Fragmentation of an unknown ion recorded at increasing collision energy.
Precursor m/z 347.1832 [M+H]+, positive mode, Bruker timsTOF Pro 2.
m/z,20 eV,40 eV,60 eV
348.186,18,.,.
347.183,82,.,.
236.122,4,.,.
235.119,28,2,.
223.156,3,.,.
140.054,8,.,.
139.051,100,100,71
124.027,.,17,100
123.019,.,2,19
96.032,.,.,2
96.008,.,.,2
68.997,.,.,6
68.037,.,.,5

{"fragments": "235.119 C11H15N4O2+, 139.051 C6H7N2O2+, 123.019 C5H3N2O2+", "formula": "C16H22N6O3", "smiles": "COc1c(C(=O)N2CCC(c3cc(O)nc(N(C)C)n3)C2)cnn1C"}
